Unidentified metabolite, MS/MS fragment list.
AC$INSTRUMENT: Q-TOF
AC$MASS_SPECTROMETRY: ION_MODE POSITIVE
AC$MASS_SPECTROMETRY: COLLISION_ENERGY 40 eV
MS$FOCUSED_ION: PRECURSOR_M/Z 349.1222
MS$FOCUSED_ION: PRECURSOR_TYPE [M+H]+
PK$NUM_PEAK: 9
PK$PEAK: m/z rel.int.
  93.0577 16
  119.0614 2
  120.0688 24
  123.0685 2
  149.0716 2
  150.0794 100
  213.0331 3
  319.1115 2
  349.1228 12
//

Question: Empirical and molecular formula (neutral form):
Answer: C17H20N2O4S
Question: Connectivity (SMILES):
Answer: COc1c(C)cc(S(=O)(=O)Nc2cnc3c(c2)COCC3)cc1C
